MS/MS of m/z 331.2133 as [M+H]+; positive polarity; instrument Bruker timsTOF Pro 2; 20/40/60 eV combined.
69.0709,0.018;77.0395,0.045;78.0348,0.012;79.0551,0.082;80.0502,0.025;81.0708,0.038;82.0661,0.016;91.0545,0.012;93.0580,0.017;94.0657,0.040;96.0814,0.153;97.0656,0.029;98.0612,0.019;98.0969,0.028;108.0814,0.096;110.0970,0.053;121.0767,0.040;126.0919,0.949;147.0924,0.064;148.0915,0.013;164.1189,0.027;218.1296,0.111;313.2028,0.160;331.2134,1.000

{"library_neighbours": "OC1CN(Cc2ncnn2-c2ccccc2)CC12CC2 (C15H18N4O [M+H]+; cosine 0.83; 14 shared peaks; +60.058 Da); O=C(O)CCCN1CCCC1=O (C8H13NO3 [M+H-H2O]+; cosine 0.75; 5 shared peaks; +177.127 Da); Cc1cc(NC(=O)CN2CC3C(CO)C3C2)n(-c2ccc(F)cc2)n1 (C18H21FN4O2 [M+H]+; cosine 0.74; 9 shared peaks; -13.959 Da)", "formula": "C18H26N4O2", "precursor_ion": "C18H27N4O2+", "smiles": "O=C(CCN1CC(O)C2(CC2)C1)N1CCN(c2ccccn2)CC1"}
